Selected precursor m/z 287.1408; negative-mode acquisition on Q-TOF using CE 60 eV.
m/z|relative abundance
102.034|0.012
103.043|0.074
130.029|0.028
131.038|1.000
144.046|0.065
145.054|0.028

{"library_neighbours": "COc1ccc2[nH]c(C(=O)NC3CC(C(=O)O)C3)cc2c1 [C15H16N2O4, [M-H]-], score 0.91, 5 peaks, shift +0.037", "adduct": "[M-H]-", "candidate_formulas": "C8H22ClFN6O2 (+1.4 ppm), C16H20N2O3 (+2.4 ppm), C13H24ClF3O (+4.5 ppm), C16H20F4 (-7.1 ppm); 20 CHNOPSFCl formulas within 10 ppm", "formula": "C16H20N2O3", "groups": "amide; methoxy; benzene ring; indole", "smiles": "CC1(C)OCCC1NC(=O)c1cc2cc(OC)ccc2[nH]1"}
